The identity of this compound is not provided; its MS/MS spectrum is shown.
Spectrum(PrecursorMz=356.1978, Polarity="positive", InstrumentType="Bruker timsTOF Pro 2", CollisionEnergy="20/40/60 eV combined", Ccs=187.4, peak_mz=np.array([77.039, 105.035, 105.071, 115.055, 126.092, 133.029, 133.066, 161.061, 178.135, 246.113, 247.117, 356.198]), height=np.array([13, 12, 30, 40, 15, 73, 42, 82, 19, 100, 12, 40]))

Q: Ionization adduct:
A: [M+H]+
Q: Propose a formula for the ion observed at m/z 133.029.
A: C8H5O2+
Q: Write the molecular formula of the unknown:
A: C20H25N3O3
Q: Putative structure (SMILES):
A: Cc1nn(C)c(C)c1C1OCCC1NC(=O)c1ccccc1OC1CC1
